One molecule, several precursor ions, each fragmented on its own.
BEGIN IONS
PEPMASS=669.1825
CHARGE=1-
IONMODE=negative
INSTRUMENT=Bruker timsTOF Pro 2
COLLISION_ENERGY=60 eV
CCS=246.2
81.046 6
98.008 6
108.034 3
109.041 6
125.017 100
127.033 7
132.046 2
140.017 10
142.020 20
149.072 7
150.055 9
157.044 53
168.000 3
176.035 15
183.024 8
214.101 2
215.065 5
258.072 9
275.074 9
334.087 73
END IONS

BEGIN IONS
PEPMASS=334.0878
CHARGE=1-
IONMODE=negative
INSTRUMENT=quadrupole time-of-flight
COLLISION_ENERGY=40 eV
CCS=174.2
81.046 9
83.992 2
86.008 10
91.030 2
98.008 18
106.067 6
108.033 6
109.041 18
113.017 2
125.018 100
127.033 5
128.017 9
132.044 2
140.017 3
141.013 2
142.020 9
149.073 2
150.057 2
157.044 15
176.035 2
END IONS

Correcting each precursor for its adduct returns 335.0949 from 669.1825 as [2M-H]-; 335.0951 from 334.0878 as [M-H]-.
Q: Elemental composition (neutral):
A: C15H17N3O4S
Q: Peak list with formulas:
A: from the [M-H]- precursor, 157.044 C6H9N2OS-, 128.017 C5H6NOS-, 125.018 C5H5N2S-, 98.008 C4H4NS-, 86.008 C3H4NS-
Q: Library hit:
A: 4-{[({[2-(methoxymethyl)-1,3-thiazol-4-yl]methyl}carbamoyl)amino]methyl}benzoic acid
Q: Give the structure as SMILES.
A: COCc1nc(CNC(=O)NCc2ccc(C(=O)O)cc2)cs1
